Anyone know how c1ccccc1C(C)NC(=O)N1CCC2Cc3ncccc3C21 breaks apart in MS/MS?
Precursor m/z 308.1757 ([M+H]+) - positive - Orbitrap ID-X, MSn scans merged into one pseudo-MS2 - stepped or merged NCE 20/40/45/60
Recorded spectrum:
big peaks (over 30%): [144.0806 308.1756]
mid-size peaks (5 to 30%): [91.0541 105.0696 115.0541 117.0572 132.0806 141.0572 142.0650 143.0728 161.1072]
small peaks (up to 5%): [187.0865]
